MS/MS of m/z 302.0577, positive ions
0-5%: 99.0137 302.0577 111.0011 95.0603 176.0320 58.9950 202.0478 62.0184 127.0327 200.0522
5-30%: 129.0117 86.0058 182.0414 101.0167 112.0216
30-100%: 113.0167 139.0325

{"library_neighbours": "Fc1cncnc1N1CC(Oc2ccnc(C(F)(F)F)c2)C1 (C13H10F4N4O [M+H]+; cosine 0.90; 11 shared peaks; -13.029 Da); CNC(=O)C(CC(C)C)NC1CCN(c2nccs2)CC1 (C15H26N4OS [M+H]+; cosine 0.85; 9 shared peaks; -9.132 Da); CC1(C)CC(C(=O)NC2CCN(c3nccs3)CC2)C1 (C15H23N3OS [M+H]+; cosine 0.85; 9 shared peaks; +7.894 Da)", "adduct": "[M+H]+", "neutral_mass": "301.0497", "formula": "C12H10F3N3OS", "smiles": "FC(F)(F)c1cc(OC2CN(c3nccs3)C2)ccn1", "instrument": "Orbitrap ID-X", "collision_energy": "45% (normalized)"}
